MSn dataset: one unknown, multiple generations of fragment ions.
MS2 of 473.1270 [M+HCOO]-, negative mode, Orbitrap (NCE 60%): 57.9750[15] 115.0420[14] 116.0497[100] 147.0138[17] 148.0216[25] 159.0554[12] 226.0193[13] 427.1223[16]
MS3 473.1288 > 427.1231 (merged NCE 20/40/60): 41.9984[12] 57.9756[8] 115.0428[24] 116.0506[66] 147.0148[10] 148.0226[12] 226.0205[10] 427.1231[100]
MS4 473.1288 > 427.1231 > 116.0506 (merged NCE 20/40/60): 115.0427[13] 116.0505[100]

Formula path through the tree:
C25H21N4O4S- -(CH2O2)-> C24H19N4O2S- -(C16H13N3O2S)-> C8H6N-
Q: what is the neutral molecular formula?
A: C24H20N4O2S
Q: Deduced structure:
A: CCN1C(=O)c2cccnc2Sc2cc(CNC(=O)c3cccc4[nH]ccc34)ccc21
Q: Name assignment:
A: N-[(6-ETHYL-5-OXO-5,6-DIHYDROPYRIDO[2,3-B][1,5]BENZOTHIAZEPIN-9-YL)METHYL]-1H-INDOLE-4-CARBOXAMIDE
